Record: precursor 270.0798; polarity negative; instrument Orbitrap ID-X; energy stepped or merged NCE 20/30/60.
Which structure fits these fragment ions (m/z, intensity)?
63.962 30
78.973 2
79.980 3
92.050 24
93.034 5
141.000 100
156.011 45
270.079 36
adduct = [M-H]-
formula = C12H17NO4S
smiles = CC(C)CC(NS(=O)(=O)c1ccccc1)C(=O)O
